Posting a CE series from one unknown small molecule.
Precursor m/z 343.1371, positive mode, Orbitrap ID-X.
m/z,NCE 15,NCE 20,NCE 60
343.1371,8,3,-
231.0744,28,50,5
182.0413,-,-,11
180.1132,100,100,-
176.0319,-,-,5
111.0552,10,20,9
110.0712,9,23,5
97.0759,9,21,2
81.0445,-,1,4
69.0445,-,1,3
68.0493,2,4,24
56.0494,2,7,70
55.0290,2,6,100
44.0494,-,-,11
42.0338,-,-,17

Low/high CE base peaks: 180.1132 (C9H14N3O+) / 55.0290 (C2H3N2+).
1. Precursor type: [M+H]+
2. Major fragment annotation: 231.0744 C10H10F3N2O+, 182.0413 C9H6F2NO+, 180.1132 C9H14N3O+, 111.0552 C5H7N2O+, 110.0712 C5H8N3+, 97.0759 C5H9N2+, 68.0493 C4H6N+, 56.0494 C3H6N+
3. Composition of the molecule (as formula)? C15H17F3N4O2
4. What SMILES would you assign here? CC(C)c1noc(CN2CC(Oc3ccnc(C(F)(F)F)c3)C2)n1
